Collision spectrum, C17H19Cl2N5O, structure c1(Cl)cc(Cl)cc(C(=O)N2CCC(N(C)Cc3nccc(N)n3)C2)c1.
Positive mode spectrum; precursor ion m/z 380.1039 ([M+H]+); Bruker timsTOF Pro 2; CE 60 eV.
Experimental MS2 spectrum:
w <5% | 111.0923	137.0824	139.0985	122.0716	242.0137	97.0762	158.9767	110.0713	69.0448	112.0987
m 5-30% | 123.0670	108.9843	109.0636
s >30% | 172.9560	144.9610	96.0558
